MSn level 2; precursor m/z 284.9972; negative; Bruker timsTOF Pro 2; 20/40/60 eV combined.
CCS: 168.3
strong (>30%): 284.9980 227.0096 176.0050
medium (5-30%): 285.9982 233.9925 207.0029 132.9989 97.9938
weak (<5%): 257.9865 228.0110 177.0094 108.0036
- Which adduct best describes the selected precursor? [M-H]-
- exact_mass_neutral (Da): 286.0046
- Formula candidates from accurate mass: C11H8F2N2OS2 (-0.5 ppm), C9H8ClN4O3P (+7.8 ppm), C10H5ClF2N4O2 (-8.5 ppm); 58 CHNOPSFCl formulas within 10 ppm
- Molecular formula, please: C11H8F2N2OS2
- Peak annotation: 233.9925 C10H6N2OS2-; 132.9989 C7H3NS-; 108.0036 C6H4S-; 97.9938 C3H2N2S-
- Structure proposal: O=C(Nc1nccs1)c1ccc(SC(F)F)cc1
- What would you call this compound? 4-[(difluoromethyl)sulfanyl]-N-(1,3-thiazol-2-yl)benzamide
